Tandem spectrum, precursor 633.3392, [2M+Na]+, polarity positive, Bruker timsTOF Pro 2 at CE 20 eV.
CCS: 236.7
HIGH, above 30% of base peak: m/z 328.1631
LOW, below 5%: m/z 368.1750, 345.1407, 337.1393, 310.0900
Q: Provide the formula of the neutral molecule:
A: C16H23N3O3
